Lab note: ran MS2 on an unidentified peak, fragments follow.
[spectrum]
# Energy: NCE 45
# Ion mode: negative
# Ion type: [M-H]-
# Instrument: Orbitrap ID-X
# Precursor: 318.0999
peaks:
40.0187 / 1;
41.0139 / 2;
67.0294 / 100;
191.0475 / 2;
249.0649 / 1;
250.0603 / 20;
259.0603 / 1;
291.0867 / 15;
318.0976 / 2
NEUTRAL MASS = 319.1069
FORMULA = C17H13N5O2
SMILES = COC(=O)c1cc2c([nH]c3ccccc32)c(-c2ccnc(N)n2)n1
